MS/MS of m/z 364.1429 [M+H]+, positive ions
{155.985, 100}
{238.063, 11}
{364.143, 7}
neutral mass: 363.1350
formula: C18H22ClN3O3
groups: amide; pyridine; aryl chloride
name: 5-chloro-6-(cyclohexyloxy)-N-(5-ethyl-3-methyl-1,2-oxazol-4-yl)pyridine-3-carboxamide
smiles: CCc1onc(C)c1NC(=O)c1cnc(OC2CCCCC2)c(Cl)c1
instrument: Bruker timsTOF Pro 2
collision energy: 20 eV
ccs: 201.2
